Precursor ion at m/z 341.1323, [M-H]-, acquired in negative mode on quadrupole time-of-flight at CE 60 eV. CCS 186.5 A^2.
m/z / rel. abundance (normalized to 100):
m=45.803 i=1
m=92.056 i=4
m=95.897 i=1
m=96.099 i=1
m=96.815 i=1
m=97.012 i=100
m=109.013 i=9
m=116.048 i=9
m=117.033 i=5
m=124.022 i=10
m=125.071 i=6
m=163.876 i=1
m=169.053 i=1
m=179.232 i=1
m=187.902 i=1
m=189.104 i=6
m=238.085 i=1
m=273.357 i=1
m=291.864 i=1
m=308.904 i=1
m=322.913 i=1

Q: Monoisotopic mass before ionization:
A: 342.1402
Q: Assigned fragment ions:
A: 125.071 C6H9N2O-, 124.022 C6H6NS-, 116.048 C8H6N-, 109.013 C6H5S-, 97.012 C5H5S-
Q: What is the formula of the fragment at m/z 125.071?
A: C6H9N2O-
Q: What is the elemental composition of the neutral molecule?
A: C19H22N2O2S
Q: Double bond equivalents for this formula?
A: 10
Q: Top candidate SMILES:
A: Cc1ccc(CNC(=O)C2CCCN2C(=O)Cc2ccccc2)s1
